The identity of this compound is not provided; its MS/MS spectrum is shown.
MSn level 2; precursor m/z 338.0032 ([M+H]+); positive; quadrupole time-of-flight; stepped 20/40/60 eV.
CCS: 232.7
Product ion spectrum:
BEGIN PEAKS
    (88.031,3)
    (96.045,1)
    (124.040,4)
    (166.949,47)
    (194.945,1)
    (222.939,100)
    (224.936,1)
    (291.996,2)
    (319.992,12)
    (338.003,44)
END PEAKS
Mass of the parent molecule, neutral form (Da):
336.9950
Give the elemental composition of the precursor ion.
C14H13BrNO4+
Major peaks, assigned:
319.992 C14H11BrNO3+; 222.939 C9H4BrO2+; 166.949 C7H4Br+; 124.040 C6H6NO2+
Note: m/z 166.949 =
C7H4Br+
Detected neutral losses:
H2O (water) to 319.992
Empirical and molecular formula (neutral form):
C14H12BrNO4
Double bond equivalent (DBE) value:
9
Substructures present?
carboxylic acid, amide, benzene ring, pyrrolidine, furan, aryl bromide
Proposed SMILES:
O=C(O)C1CCN(C(=O)c2cc3cccc(Br)c3o2)C1
